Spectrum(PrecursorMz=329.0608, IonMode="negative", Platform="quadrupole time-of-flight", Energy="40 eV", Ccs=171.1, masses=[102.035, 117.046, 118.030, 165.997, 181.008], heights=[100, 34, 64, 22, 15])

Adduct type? [M-H]-. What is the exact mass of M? 330.0674. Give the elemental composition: C16H14N2O4S. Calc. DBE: 11. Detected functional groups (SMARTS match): carboxylic acid, nitrile, sulfonamide, benzene ring. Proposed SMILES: N#Cc1ccc(S(=O)(=O)NC(Cc2ccccc2)C(=O)O)cc1.
